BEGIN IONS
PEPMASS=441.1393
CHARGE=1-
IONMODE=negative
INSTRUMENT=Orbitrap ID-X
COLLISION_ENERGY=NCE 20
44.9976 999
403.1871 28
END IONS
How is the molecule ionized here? [M+HCOO]-
Formula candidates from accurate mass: C18H19F3N4O3 (+0.4 ppm), C18H27F3O2S2 (+1.6 ppm), C18H22ClF5N2 (+4.9 ppm); 75 CHNOPSFCl formulas within 5 ppm
Formula: C18H19F3N4O3
Which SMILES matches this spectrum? CC(=O)NCC1CCN(C(=O)c2ccc(-c3noc(C(F)(F)F)n3)cc2)CC1
